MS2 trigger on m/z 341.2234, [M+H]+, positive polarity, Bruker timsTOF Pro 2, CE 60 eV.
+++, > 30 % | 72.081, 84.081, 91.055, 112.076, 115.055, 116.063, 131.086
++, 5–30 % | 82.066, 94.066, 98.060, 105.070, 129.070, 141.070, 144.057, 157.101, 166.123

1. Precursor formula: C21H29N2O2+
2. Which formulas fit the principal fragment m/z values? 131.086 C10H11+, 116.063 C9H8+, 112.076 C6H10NO+, 91.055 C7H7+, 84.081 C5H10N+
3. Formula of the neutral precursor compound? C21H28N2O2
4. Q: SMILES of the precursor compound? Cc1ccc(C=CCC(=O)N2CCC(C(=O)N3CCCC3)CC2)cc1
